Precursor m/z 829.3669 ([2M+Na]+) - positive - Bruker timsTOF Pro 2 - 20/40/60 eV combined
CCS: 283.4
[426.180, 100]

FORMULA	C24H25N3O3
